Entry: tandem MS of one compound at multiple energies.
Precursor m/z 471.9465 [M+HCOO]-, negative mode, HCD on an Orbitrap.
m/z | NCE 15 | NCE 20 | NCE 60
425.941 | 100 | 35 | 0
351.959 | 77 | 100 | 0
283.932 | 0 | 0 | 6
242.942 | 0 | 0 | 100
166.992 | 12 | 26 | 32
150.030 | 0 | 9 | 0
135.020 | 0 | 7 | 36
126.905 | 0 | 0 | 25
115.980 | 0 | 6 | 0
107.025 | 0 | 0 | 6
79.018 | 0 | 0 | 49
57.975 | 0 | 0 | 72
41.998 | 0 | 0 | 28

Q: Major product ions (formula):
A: 425.941 C14H9IN3O3S-; 166.992 C6H3N2O2S-; 135.020 C6H3N2O2-; 126.905 I-; 57.975 CNS-; 41.998 CNO-
Q: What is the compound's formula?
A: C14H10IN3O3S
Q: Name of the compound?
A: 2-{[5-(2-furyl)-1,3,4-oxadiazol-2-yl]sulfanyl}-N-(4-iodophenyl)acetamide
Q: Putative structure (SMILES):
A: O=C(CSc1nnc(-c2ccco2)o1)Nc1ccc(I)cc1
